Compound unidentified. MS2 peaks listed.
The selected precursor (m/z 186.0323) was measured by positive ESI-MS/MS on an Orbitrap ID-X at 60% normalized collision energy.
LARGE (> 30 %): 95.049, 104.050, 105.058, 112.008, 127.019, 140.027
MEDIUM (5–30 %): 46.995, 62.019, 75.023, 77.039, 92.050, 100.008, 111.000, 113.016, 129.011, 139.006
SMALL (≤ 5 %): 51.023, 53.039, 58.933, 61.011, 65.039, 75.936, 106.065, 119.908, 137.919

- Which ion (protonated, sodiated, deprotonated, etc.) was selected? [M+H]+
- Which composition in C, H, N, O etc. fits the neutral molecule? C8H8ClNO2
- SMILES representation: O=C(O)CNc1ccc(Cl)cc1
